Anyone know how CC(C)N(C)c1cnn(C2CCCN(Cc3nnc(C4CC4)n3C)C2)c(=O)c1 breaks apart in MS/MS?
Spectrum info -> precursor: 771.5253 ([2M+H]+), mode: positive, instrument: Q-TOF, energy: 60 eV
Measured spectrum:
96.081 42
219.161 9
263.187 100
386.268 43
Ion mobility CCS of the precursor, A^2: 282.1
